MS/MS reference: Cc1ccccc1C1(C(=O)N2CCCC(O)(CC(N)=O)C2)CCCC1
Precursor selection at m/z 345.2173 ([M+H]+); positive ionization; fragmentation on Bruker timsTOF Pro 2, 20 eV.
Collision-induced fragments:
159.117 100 C12H15+
141.103 49 C7H13N2O+
345.218 47 C20H29N2O3+
327.207 6 C20H27N2O2+
105.070 4 C8H9+
82.065 4 C5H8N+
96.081 3 C6H10N+
